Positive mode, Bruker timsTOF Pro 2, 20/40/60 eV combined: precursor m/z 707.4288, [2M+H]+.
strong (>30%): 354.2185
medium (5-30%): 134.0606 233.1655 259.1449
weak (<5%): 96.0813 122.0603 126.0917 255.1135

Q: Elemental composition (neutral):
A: C21H27N3O2
Q: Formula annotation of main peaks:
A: 354.2185 C21H28N3O2+; 259.1449 C15H19N2O2+; 233.1655 C14H21N2O+; 134.0606 C8H8NO+
Q: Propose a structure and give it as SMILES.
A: Cc1cc(C)c(C(=O)Nc2ccc(C(=O)N3CCCC(C)C3)cc2C)[nH]1
